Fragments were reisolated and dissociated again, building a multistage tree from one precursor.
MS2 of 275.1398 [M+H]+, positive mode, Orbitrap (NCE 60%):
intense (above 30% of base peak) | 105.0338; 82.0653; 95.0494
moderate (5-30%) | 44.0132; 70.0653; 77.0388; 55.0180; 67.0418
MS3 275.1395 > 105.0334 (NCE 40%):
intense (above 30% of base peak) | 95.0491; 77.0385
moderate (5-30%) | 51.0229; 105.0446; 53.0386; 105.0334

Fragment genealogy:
C15H19N2O3+ -(C8H14N2O2)-> C7H5O+
1. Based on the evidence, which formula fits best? C15H18N2O3
2. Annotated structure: CC1OC2(CCN(C(=O)c3ccccc3)CC2)NC1=O
